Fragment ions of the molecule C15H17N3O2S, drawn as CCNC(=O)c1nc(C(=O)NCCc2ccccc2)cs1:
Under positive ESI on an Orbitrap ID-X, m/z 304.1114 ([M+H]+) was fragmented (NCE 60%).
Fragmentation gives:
105.0695 999 C8H9+
129.9953 938
111.9847 244 C4H2NOS+
201.0325 177
79.0538 168 C6H7+
103.0538 107 C8H7+
125.0051 90
111.9959 79
